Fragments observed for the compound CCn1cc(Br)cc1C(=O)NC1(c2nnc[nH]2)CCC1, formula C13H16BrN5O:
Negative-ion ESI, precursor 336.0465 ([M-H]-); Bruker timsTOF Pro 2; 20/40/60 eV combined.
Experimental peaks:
#1 peak 336.047 / 88
#2 peak 308.016 / 100
#3 peak 239.977 / 2
#4 peak 214.982 / 8
#5 peak 186.951 / 3
#6 peak 143.945 / 17
#7 peak 135.031 / 16
#8 peak 120.056 / 41
#9 peak 109.052 / 6
#10 peak 93.021 / 3
#11 peak 92.026 / 10
#12 peak 78.919 / 4
Ion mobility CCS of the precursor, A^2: 173.8
